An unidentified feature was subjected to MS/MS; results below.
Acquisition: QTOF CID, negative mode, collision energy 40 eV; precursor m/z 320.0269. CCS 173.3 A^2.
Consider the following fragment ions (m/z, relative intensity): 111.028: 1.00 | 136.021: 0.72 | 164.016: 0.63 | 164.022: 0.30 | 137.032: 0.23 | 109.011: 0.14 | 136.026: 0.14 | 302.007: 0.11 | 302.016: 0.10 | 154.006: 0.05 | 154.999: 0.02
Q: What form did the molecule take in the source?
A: [M-H]-
Q: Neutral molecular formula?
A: C14H12ClN3O2S
Q: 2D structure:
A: NC(=O)c1c(NC(=O)c2cc(Cl)ccn2)sc2c1CCC2
